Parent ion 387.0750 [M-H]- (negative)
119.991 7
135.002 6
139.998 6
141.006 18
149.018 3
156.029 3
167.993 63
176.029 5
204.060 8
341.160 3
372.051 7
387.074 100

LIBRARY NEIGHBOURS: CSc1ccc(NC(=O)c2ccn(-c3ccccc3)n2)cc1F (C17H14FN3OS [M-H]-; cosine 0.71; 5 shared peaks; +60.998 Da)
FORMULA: C18H17FN4OS2
PRECURSOR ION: C18H16FN4OS2-
NEUTRAL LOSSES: CH3 (a methyl radical) to 372.051
SMILES: CSc1ccc(NC(=O)C2CCCN2c2ncnc3sccc23)cc1F
NAME: N-[3-fluoro-4-(methylsulfanyl)phenyl]-1-{thieno[2,3-d]pyrimidin-4-yl}pyrrolidine-2-carboxamide
INSTRUMENT: Bruker timsTOF Pro 2
COLLISION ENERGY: 20/40/60 eV combined
CCS: 201.1
